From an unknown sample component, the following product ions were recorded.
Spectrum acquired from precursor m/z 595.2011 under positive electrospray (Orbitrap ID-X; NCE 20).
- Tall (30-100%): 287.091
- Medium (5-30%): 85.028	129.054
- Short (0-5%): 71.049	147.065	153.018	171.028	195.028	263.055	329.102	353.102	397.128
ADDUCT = [M+H]+
FORMULA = C28H34O14
CLASS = Phenylpropanoids and polyketides > Flavonoids
SMILES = COc1ccc(C2CC(=O)c3c(O)cc(OC4OC(CO)C(O)C(O)C4OC4OC(C)C(O)C(O)C4O)cc3O2)cc1
NAME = Poncirin
MAIN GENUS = Citrus
